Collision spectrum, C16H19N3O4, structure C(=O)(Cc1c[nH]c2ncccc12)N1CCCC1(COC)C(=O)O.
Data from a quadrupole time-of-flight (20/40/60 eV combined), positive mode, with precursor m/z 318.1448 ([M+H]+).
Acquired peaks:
84.081/6; 104.050/8; 114.091/6;
131.061/100; 159.056/37; 160.097/7;
177.066/6; 242.129/9; 274.155/4;
318.146/84
CCS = 175.1
